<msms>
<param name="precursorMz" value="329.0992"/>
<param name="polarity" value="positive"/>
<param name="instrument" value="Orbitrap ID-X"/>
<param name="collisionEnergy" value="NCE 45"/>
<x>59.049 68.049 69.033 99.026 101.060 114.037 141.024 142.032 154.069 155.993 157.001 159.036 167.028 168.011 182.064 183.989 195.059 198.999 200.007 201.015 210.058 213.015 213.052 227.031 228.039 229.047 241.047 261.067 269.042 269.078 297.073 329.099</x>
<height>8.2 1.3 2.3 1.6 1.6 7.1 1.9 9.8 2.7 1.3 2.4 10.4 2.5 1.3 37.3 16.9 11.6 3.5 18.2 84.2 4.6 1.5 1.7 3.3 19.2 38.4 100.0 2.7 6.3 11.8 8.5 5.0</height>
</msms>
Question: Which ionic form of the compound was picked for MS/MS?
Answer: [M+H]+
Question: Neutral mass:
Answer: 328.0915
Question: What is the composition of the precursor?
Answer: C14H21N2O3S2+
Question: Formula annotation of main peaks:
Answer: 241.047 C10H13N2OS2+, 229.047 C9H13N2OS2+, 201.015 C7H9N2OS2+
Question: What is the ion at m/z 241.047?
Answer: C10H13N2OS2+
Question: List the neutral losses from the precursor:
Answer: C4H8O2 (C4H8O2) to 241.047
Question: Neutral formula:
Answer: C14H20N2O3S2
Question: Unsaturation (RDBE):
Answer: 6
Question: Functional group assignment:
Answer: ester; methoxy; thioether; pyrimidine
Question: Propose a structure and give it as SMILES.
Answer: CCC(Sc1nc2c(c(=O)n1CC)SC(C)C2)C(=O)OC
